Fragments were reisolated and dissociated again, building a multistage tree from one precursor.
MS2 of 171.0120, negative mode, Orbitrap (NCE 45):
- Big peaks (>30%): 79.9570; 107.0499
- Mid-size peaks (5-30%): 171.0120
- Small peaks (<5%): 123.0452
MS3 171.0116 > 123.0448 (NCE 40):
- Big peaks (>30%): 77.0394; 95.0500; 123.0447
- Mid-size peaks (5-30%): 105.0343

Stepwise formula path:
C7H7O3S- -(OS)-> C7H7O2-
ADDUCT	[M-H]-
FORMULA	C7H8O3S
CLASS	Benzenesulfonic acids and derivatives
NAME	P-toluenesulfonic acid
SMILES	Cc1ccc(S(=O)(=O)O)cc1
